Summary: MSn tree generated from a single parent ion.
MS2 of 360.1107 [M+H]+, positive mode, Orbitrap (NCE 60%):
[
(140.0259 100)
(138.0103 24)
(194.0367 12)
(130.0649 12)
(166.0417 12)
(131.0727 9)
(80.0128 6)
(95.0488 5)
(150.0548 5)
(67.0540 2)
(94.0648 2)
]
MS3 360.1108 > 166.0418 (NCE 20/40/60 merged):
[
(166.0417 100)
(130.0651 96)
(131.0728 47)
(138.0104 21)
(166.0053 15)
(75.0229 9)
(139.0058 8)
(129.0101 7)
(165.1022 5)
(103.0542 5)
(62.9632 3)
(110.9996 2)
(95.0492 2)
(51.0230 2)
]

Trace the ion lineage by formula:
C18H19ClN3O3+ -(C9H10N2O3)-> C9H9ClN+
{"formula": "C18H18ClN3O3", "smiles": "O=C(NC1CCN(c2ccccc2Cl)C1=O)c1onc2c1CCCC2"}
